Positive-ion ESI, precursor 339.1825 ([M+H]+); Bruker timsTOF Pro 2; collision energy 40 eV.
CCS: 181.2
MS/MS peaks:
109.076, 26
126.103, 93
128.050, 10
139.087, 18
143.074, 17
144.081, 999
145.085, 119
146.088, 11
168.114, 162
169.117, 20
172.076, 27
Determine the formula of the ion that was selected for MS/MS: C19H23N4O2+
Note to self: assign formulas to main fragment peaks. 168.114 C8H14N3O+; 144.081 C10H10N+; 126.103 C6H12N3+
Neutral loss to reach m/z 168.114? C11H9NO
Proposed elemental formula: C19H22N4O2
Total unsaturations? 11
Compound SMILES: Cc1nc(C2CCCN(C(=O)Cc3cn(C)c4ccccc34)C2)no1
What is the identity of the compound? 1-[3-(5-methyl-1,2,4-oxadiazol-3-yl)piperidin-1-yl]-2-(1-methyl-1H-indol-3-yl)ethan-1-one
